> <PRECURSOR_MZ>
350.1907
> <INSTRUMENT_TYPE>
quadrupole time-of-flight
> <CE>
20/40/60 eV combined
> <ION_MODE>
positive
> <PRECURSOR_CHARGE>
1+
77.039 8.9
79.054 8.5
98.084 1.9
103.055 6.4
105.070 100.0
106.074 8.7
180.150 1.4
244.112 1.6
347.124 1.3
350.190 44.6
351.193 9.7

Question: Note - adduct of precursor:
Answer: [M+H]+
Question: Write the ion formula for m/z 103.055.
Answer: C8H7+
Question: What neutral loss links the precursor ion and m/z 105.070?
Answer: C10H19N3O2S
Question: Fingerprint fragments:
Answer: 77.039 = phenyl
Question: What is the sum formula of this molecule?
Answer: C18H27N3O2S
Question: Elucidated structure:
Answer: Cc1ccccc1CN1CCCN(S(=O)(=O)CCCCC#N)CC1
Question: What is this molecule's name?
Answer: 5-({4-[(2-methylphenyl)methyl]-1,4-diazepan-1-yl}sulfonyl)pentanenitrile
